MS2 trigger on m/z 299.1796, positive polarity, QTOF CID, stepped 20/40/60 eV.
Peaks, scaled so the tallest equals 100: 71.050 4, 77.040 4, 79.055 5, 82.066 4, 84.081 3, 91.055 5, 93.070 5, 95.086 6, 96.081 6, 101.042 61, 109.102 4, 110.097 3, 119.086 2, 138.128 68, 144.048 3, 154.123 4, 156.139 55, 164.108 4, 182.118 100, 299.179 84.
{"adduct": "[M+H]+", "formula": "C15H26N2O2S", "smiles": "O=C(NCC1CCCS1)N1CCC(C2CCCO2)CC1", "name": "4-(oxolan-2-yl)-N-[(thiolan-2-yl)methyl]piperidine-1-carboxamide"}
